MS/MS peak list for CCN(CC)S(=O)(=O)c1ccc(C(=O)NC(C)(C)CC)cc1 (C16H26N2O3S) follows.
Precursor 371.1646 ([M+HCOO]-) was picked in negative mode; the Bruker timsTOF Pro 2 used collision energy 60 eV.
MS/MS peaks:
76.031:23 136.043:50 139.993:100 189.115:2 212.074:6
